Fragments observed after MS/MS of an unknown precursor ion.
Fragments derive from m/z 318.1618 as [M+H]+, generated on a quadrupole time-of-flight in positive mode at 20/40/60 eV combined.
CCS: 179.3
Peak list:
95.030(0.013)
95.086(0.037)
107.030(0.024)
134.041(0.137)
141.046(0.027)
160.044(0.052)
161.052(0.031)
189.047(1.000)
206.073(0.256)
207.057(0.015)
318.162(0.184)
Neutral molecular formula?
C17H20FN3O2
Best-matching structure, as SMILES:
O=C(NC1CCC(CO)CC1)c1ccn(-c2ccc(F)cc2)n1
